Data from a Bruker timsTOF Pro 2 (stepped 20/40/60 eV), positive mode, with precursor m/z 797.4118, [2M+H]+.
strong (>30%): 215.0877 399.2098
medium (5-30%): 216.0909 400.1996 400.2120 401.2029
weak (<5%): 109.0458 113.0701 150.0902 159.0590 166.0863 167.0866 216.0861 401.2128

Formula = C23H27FN2O3
Smiles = Fc1ccccc1COc1cccc(CNC2CCC(=O)NC2C2CCCO2)c1
Name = 5-[({3-[(2-fluorophenyl)methoxy]phenyl}methyl)amino]-6-(oxolan-2-yl)piperidin-2-one
